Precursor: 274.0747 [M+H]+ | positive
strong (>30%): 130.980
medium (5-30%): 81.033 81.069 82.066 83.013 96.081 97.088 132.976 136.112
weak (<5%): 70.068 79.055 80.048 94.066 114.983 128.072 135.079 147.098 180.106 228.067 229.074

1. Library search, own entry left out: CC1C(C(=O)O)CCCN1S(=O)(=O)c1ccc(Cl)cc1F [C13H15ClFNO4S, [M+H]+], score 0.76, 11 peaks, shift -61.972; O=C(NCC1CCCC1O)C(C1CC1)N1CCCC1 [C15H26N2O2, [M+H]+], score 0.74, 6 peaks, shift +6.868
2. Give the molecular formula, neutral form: C11H15NO5S
3. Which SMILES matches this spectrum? CC1CC(C(=O)O)CN(S(=O)(=O)c2ccoc2)C1
4. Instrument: Bruker timsTOF Pro 2
5. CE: 40 eV
6. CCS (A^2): 151.4
